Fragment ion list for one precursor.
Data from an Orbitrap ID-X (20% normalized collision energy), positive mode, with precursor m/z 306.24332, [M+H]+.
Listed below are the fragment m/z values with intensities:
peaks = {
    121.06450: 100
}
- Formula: C19H31NO2
- Structure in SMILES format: COc1ccc(CNC2CC(C(C)C)OC(C(C)C)C2)cc1
